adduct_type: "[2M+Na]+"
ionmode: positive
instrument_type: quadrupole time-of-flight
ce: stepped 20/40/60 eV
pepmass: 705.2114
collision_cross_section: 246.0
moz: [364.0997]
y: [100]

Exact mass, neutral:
341.1100
Top-ranked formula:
C14H14F3N5O2
